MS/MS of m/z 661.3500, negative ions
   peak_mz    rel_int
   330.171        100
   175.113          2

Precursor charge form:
[2M-H]-
Identify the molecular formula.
C19H25NO4
Q: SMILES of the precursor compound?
Cc1ccc(C2(C(=O)N3CCC(C(=O)O)CC3)CCOCC2)cc1
Which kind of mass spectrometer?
Bruker timsTOF Pro 2
Energy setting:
stepped 20/40/60 eV
Collision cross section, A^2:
255.0
